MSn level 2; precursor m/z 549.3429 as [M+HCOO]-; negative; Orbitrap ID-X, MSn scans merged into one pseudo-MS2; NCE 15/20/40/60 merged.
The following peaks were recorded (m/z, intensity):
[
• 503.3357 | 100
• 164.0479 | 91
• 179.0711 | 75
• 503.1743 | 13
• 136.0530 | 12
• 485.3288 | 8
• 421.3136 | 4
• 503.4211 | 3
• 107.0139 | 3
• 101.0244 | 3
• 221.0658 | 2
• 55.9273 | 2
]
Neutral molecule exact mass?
504.3451
Formula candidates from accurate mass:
C30H48O6 (-0.8 ppm), C26H45ClN8 (-1.7 ppm), C19H41F5N10 (+2.2 ppm); 38 CHNOPSFCl formulas within 5 ppm
Formula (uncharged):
C30H48O6
What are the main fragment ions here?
503.3357 C30H47O6-; 485.3288 C30H45O5-; 136.0530 C8H8O2-
What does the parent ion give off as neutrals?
CH2O2 (formic acid from the adduct) to 503.3357
Predicted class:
Triterpenoids
What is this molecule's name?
Myrianthic acid
Molecular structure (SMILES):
CC1CCC2(C(=O)O)CCC3(C)C(=CCC4C5(C)CC(O)C(O)C(C)(CO)C5CCC43C)C2C1(C)O
